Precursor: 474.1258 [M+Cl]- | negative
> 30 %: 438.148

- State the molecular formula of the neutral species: C23H25N3O4S
- Is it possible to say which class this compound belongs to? Organoheterocyclic compounds > Isoquinolines and derivatives > Isoquinolones and derivatives
- Any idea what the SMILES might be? O=c1[nH]c2c(c3ccccc13)Cc1cc(S(=O)(=O)NCCCN3CCOCC3)ccc1-2
- Which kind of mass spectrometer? Orbitrap ID-X
- Energy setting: 20% (normalized)
